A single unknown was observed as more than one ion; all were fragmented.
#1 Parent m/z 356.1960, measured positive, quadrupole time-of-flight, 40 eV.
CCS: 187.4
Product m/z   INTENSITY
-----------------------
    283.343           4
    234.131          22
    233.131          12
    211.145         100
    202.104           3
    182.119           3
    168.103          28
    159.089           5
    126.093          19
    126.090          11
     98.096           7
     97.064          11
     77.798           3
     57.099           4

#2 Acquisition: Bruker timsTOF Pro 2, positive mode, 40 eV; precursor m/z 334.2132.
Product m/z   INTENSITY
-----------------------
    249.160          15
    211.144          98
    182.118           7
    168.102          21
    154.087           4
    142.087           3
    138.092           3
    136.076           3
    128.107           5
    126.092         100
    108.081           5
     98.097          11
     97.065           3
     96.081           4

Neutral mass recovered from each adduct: 333.2068 from 356.1960 as [M+Na]+; 333.2059 from 334.2132 as [M+H]+.
formula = C18H27N3O3
fragments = from the [M+Na]+ precursor, 211.145 C11H19N2O2+, 168.103 C9H14NO2+, 126.090 C5H13NNaO+, 98.096 C6H12N+, 97.064 C6H9O+
smiles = C1CC(C(O)C(=O)NC2CC2)CCN1Cc1noc2c1CCCC2
